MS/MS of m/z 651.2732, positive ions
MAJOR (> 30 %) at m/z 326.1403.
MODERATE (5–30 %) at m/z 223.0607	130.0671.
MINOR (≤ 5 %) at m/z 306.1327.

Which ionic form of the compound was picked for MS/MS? [2M+H]+. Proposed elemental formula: C16H20FNO5. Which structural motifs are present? carboxylic acid, amide, benzene ring, pyrrolidine. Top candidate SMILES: CCOc1cc(C(=O)N2CC(C)C(F)C2)ccc1OCC(=O)O. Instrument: Bruker timsTOF Pro 2. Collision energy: 20/40/60 eV combined. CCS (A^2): 236.3.
